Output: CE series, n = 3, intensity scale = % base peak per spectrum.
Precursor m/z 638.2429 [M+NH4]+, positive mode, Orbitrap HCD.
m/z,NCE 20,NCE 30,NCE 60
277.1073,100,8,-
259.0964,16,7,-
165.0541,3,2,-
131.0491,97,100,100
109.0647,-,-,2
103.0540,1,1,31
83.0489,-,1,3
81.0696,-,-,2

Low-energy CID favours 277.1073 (C15H17O5+), whereas high-energy CID favours 131.0491 (C9H7O+).
Major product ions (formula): 277.1073 C15H17O5+; 259.0964 C15H15O4+; 131.0491 C9H7O+; 103.0540 C8H7+
Which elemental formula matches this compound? C30H36O14
Q: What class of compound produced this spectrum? Terpene glycosides
Structural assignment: CC1=CC(=O)C2(OC3OC(C)C(O)C(O)C3OC(=O)C=Cc3ccccc3)C=COC(OC3OC(CO)C(O)C(O)C3O)C12
